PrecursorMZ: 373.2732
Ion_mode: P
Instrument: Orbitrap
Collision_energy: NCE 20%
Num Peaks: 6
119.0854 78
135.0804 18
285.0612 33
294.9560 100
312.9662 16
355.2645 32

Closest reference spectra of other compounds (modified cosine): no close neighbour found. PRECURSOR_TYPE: [M+H-2H2O]+. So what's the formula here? C24H40O5. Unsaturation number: 5.
